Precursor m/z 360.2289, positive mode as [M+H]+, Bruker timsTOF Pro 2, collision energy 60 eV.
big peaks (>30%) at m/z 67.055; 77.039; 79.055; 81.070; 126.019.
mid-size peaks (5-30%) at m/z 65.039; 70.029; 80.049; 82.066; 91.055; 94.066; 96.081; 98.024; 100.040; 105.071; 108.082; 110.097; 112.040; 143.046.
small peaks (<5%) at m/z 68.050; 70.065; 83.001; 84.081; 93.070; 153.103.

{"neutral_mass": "359.2209", "precursor_ion": "C20H30N3O3+", "fragments": "126.019 C5H4NO3+; 81.070 C6H9+; 79.055 C6H7+; 77.039 C6H5+; 67.055 C5H7+", "formula": "C20H29N3O3", "rdbe": "8", "groups": "amide, methoxy, tertiary amine, pyrrolidine", "smiles": "COc1cc(C(=O)N2C3CCC2CN(CC2CC4(CCC4)C2)CC3)on1", "name": "9-(3-methoxy-1,2-oxazole-5-carbonyl)-3-({spiro[3.3]heptan-2-yl}methyl)-3,9-diazabicyclo[4.2.1]nonane"}
